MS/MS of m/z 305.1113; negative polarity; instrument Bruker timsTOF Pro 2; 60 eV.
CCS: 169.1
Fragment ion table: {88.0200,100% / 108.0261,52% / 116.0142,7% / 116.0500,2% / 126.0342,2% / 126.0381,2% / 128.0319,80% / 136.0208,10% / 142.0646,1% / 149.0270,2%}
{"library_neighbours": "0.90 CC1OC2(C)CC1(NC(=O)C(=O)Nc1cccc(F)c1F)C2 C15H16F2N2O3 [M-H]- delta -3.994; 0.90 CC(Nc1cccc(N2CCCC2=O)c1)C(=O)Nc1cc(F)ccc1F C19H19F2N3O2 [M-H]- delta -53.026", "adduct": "[M-H]-", "formula": "C16H16F2N2O2", "fragments": "136.0208 C7H3FNO-, 128.0319 C6H4F2N-, 116.0142 C7H2NO-", "smiles": "O=C(CN(CCO)c1ccccc1)Nc1ccc(F)cc1F", "name": "N-(2,4-difluorophenyl)-2-[(2-hydroxyethyl)(phenyl)amino]acetamide"}
